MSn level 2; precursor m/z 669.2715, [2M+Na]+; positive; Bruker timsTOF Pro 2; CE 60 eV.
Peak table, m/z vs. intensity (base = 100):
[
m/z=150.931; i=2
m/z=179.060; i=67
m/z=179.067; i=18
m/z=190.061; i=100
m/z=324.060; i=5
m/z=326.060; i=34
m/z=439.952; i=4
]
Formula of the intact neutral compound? C14H21N5O2S
RDB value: 7
Which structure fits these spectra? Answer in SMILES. CCc1cnc(CCNC(=O)Nc2cnn(CCOC)c2)s1
